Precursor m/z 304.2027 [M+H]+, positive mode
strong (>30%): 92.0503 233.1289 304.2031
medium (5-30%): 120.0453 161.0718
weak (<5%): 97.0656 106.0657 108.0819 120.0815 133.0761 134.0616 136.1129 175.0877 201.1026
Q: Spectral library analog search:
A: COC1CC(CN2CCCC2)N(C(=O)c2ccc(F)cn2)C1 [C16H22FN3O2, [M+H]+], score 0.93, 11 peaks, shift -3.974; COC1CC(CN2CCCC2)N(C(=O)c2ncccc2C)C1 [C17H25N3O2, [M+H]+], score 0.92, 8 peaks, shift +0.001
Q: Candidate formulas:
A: C17H25N3O2 (+2.5 ppm), C15H30NO3P (-3.0 ppm), C14H29N3O2S (-8.7 ppm); 10 CHNOPSFCl formulas within 10 ppm
Q: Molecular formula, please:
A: C17H25N3O2
Q: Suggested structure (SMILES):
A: COC1CC(CN2CCCC2)N(C(=O)c2cccc(C)n2)C1
Q: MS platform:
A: Bruker timsTOF Pro 2
Q: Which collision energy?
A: stepped 20/40/60 eV
Q: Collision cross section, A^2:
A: 174.6
